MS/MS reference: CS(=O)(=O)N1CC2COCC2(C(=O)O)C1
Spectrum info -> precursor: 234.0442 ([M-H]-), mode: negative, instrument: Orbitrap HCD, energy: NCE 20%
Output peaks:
1) (234.043;100)
2) (190.054;67)
3) (160.043;5)
4) (156.066;31)
5) (93.996;5)
6) (78.985;7)
